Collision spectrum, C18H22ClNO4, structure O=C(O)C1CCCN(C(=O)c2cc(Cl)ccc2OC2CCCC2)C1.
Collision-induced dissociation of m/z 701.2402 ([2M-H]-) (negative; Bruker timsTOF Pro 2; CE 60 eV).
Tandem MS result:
126.996/19.5 238.064/100.0 282.053/7.5 306.125/12.5 350.116/47.5
CCS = 253.4
